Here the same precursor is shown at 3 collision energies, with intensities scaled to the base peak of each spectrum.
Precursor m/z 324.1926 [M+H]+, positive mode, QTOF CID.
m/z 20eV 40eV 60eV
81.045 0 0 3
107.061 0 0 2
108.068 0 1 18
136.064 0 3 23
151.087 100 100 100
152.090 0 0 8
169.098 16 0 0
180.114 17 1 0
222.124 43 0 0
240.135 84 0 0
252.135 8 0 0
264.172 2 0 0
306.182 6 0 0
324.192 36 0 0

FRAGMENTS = 240.135 C11H18N3O3+, 222.124 C11H16N3O2+, 180.114 C9H14N3O+, 151.087 C8H11N2O+, 136.064 C7H8N2O+, 108.068 C6H8N2+
FORMULA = C16H25N3O4
SMILES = CC(C)c1cc(C(=O)N(CCC(=O)O)C2CCOCC2)nn1C
